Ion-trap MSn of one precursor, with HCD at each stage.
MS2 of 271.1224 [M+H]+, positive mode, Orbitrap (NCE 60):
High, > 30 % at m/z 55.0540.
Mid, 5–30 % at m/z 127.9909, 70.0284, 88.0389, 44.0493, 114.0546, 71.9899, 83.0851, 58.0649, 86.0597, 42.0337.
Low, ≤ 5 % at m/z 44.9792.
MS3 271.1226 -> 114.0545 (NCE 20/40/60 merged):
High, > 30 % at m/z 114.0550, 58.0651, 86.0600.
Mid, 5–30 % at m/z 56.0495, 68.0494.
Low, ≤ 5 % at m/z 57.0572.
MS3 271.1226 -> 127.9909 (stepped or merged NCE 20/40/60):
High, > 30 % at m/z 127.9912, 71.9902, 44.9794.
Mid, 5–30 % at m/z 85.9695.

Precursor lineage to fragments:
C11H19N4O2S+ -(C6H11N3S)-> C5H8NO2+
C11H19N4O2S+ -(C8H17NO)-> C3H2N3OS+
Anyone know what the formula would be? C11H18N4O2S. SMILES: CC(C)CC1COCCN1C(=O)Nc1cnns1.
